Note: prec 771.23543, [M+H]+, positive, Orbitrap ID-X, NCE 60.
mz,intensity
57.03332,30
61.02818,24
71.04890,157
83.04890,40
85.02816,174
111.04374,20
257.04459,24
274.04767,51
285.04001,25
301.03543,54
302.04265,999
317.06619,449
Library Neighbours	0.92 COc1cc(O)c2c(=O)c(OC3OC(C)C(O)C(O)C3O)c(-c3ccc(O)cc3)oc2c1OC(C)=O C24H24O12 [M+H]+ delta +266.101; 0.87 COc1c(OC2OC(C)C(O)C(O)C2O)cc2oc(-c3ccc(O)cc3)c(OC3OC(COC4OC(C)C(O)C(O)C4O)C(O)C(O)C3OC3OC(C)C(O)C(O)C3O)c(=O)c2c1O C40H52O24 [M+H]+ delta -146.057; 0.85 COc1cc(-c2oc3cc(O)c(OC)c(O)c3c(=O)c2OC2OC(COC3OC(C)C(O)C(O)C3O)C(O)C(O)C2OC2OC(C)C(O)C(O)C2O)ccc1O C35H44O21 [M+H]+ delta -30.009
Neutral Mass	770.2269
Formula	C34H42O20
Class	Flavonoid glycosides
Smiles	COc1c(O)cc2oc(-c3ccc(O)cc3)c(OC3OC(COC4OC(C)C(O)C(O)C4O)C(O)C(O)C3OC3OC(C)C(O)C(O)C3O)c(=O)c2c1O
